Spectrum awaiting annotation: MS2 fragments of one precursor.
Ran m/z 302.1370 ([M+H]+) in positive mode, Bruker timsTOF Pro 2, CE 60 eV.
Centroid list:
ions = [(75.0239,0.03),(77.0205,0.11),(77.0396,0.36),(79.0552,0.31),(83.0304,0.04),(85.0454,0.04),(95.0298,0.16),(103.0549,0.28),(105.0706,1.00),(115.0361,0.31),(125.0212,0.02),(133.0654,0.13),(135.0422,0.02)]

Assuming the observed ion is [M+H]+, M is 302.1370 - 1.0073 = 301.1297 Da.
Candidate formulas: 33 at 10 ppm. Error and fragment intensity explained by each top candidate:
C10H16FN7O3 -0.5 ppm, 100%
C12H19F4NO3 -1.3 ppm, 100%
C15H18F3NO2 +2.5 ppm, 100%
C8H15F4N7O +7.6 ppm, 100%
C15H18F3NO2 and C10H16FN7O3 explain the fragments about equally well. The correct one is C15H18F3NO2 (+2.5 ppm, RDBE 6).
Fragment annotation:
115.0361 C3H6F3O+, loss of C12H13NO
103.0549 C5H8FO+, loss of C10H11F2NO
95.0298 C3H5F2O+, loss of C12H14FNO
77.0205 C3H3F2+, loss of C12H16FNO2
The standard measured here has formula C15H18F3NO2 and structure Cc1cccc(C(=O)N2CCC(O)(C(F)(F)F)CC2)c1C.
